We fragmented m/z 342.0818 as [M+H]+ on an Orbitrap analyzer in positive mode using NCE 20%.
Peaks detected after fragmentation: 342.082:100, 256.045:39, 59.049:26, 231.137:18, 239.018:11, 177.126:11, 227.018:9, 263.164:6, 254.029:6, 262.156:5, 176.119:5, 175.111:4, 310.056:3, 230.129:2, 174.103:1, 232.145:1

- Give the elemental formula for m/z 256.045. C10H15BrN3+
- Precursor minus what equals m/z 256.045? C4H6O2
- Empirical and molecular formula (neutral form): C14H20BrN3O2
- Report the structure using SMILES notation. COC(C)C(=O)N1CCc2c(Br)cnc(N(C)C)c2C1
